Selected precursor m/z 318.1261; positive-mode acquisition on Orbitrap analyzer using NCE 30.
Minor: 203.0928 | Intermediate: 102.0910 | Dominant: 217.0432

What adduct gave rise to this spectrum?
[M+H]+
Molecule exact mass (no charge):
317.1198
Top-ranked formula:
C16H19N3O2S
Which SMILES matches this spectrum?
Cc1ccc(-c2ncccc2NC(=O)N2CCCC2CO)s1
